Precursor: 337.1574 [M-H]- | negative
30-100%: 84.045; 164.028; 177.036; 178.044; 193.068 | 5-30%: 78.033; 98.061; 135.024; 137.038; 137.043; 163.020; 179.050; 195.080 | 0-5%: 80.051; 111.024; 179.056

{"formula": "C17H23FN2O4", "smiles": "COc1ccc(CCC(=O)N2CCCC(O)(CC(N)=O)C2)cc1F", "instrument": "Bruker timsTOF Pro 2", "collision_energy": "40 eV", "ccs": "179.9"}
